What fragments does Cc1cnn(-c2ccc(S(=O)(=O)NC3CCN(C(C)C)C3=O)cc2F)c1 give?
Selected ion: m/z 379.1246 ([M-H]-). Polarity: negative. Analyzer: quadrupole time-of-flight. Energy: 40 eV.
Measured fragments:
mz,intensity,formula
175.0676,100,C10H8FN2-
239.0309,22,C10H8FN2O2S-
155.0626,17,
128.0510,7,
191.0629,6,
216.0940,4,
